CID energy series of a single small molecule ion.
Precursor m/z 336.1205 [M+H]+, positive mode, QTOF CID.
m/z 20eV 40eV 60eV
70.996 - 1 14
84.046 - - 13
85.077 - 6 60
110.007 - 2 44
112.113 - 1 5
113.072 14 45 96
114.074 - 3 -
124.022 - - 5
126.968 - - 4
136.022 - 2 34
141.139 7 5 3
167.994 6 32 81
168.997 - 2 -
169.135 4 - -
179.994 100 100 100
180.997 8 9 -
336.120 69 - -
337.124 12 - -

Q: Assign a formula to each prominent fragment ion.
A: 179.994 C8H6NS2+, 167.994 C7H6NS2+, 113.072 C5H9N2O+, 110.007 C5H4NS+, 85.077 C4H9N2+, 84.046 C4H6NO+
Q: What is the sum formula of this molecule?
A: C16H21N3OS2
Q: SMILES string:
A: CC(C)CC1C(=O)NCCN1Cc1cnc(-c2cccs2)s1
